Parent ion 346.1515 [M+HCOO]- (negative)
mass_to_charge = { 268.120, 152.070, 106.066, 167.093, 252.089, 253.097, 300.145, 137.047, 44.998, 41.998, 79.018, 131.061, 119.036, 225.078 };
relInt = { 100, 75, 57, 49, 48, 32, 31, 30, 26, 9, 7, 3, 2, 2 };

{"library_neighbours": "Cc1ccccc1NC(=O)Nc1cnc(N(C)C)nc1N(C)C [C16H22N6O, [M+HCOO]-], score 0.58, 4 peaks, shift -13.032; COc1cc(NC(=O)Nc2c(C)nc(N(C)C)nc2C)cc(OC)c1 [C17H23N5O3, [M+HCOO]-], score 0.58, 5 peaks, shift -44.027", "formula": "C15H19N5O2", "fragments": "268.120 C14H14N5O-, 252.089 C13H10N5O-, 167.093 C7H11N4O-, 152.070 C6H8N4O-, 106.066 C7H8N-", "diagnostic_ions": "41.998 = cyanate", "smiles": "COc1ncc(NC(=O)Nc2cccc(C)c2)c(N(C)C)n1", "instrument": "Orbitrap ID-X, MSn scans merged into one pseudo-MS2", "collision_energy": "NCE 15/20/40/60 merged"}
